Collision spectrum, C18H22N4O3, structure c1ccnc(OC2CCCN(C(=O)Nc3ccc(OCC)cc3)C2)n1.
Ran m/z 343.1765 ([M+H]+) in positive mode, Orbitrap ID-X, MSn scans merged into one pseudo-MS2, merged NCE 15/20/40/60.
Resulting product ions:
42.034=29 [C2H4N+]; 55.054=102 [C4H7+]; 56.049=323 [C3H6N+]; 67.054=48 [C5H7+]; 84.081=1000 [C5H10N+]; 108.044=49 [C6H6NO+]; 110.060=23 [C6H8NO+]; 247.144=509 [C14H19N2O2+]
